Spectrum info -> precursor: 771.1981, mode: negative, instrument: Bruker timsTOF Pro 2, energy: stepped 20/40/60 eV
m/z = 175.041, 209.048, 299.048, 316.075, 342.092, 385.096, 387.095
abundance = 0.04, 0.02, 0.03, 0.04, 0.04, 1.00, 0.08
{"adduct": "[2M-H]-", "neutral_mass": "386.1033", "formula": "C20H19ClN2O4", "smiles": "O=C(O)c1ccc(CCC(=O)N2CCNC(=O)C2c2ccccc2Cl)cc1"}
